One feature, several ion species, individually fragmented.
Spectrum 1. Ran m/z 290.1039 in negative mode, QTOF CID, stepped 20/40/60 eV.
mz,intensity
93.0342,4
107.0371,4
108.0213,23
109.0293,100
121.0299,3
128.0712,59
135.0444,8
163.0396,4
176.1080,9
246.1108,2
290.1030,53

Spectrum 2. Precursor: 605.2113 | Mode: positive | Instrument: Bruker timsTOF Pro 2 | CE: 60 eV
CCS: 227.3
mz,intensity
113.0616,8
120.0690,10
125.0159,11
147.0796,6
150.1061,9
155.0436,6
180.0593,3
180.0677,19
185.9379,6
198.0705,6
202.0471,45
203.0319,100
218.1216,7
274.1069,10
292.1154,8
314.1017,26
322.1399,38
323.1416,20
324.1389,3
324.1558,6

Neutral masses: 291.1112 from 290.1039 as [M-H]-, 291.1110 from 605.2113 as [2M+Na]+.
Composition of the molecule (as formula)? C15H17NO5. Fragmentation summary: from the [M-H]- precursor, 176.1080 C11H14NO-; 135.0444 C8H7O2-; 128.0712 C6H10NO2-; 109.0293 C6H5O2-; 108.0213 C6H4O2-. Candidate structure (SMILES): c1ccc2c(c1)OCC(C(=O)NC(C)(C(=O)O)C1CC1)O2.
